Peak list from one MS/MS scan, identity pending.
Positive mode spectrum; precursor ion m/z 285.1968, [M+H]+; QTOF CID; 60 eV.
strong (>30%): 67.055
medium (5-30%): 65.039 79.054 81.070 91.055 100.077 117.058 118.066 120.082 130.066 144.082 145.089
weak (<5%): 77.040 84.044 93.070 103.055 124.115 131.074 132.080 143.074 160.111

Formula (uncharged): C18H24N2O
Functional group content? amide, aniline nitrogen, benzene ring
Report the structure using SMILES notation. CC(CNC(=O)CC1C=CCC1)N1CCc2ccccc21
